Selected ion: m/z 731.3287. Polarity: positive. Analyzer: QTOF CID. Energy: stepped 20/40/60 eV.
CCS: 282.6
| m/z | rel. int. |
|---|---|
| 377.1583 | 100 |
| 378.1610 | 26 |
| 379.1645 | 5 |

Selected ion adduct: [2M+Na]+. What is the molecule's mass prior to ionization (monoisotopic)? 354.1692. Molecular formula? C19H22N4O3.
